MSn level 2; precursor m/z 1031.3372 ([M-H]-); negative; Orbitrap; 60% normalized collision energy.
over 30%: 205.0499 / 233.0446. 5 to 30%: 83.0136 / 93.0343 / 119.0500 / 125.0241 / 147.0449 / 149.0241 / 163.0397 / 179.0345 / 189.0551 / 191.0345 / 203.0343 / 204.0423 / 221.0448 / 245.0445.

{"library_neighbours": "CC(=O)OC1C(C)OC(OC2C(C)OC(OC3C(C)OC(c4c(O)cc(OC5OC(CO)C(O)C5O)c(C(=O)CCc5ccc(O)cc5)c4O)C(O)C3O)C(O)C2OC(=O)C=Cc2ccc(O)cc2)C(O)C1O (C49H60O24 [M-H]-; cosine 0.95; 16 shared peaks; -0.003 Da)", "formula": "C49H60O24", "precursor_ion": "C49H59O24-", "fragments": "205.0499 C11H9O4-, 204.0423 C11H8O4-, 189.0551 C11H9O3-, 179.0345 C9H7O4-, 119.0500 C8H7O-", "smiles": "CC(=O)OC1C(OC2C(C)OC(Oc3cc(O)c(C4OCC(O)C(O)C4OC4OC(C)C(O)C(O)C4O)c(O)c3C(=O)CCc3ccc(O)cc3)C(OC(=O)C=Cc3ccc(O)cc3)C2O)OC(C)C(O)C1O"}
